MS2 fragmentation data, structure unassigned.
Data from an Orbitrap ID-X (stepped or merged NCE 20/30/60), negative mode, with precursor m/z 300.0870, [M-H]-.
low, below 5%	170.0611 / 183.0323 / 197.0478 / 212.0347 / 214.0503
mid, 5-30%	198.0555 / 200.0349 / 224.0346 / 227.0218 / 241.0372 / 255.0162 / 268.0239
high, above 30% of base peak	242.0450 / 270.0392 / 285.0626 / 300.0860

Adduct [M-H]- -> M = 300.0870 + 1.0073 = 301.0943 Da
Mass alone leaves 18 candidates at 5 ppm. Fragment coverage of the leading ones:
C8H19N3O7S -0.3 ppm, 100%
C11H16ClN5O3 +0.4 ppm, 95%
C10H16N5O4P +0.9 ppm, 100%
C14H17F2NO2S -1.8 ppm, 92%
C16H15NO5 -2.5 ppm, 97%
Fragment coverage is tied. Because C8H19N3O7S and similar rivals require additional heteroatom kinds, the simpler C16H15NO5 is chosen (-2.5 ppm; RDBE 10).
Taking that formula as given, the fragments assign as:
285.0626 C15H11NO5-, loss of a methyl radical (CH3)
270.0392 C14H8NO5-, loss of C2H6
242.0450 C13H8NO4-, loss of C3H6O
241.0372 C13H7NO4-, loss of C3H7O
224.0346 C13H6NO3-, loss of C3H8O2
Compound: 1,5-dihydroxy-2,3-dimethoxy-10-methyl-9-acridone. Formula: C16H15NO5. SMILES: COc1cc2c(c(O)c1OC)c(=O)c1cccc(O)c1n2C.
